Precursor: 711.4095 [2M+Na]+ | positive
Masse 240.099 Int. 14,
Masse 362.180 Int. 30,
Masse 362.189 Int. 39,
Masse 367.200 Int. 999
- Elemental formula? C20H28N2O3
- Parent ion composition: C40H56N4NaO6+
- What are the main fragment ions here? 367.200 C20H28N2NaO3+
- Which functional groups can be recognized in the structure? alcohol; methoxy; urea; benzene ring; piperidine; pyrrolidine
- SMILES: COc1ccc2c(c1)CCCC2CNC(=O)N1C2CCC1CC(O)C2
- Which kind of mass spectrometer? Bruker timsTOF Pro 2
- Collision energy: 60 eV
- CCS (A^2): 256.2
